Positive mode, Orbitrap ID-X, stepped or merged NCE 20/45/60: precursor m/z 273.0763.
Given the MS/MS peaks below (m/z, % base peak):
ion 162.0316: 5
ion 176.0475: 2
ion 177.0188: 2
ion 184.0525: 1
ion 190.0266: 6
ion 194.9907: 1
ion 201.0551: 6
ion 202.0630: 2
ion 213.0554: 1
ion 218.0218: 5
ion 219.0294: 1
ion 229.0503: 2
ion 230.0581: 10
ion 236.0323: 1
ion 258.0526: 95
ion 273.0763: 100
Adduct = [M+H-H2O]+
Formula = C15H14O6
Groups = ketone; phenol; alcohol; methoxy; benzene ring
Smiles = COc1cc(O)cc2cc3c(c(O)c12)C(=O)CC(C)(O)O3
Name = O8-Demethylfonsecin B
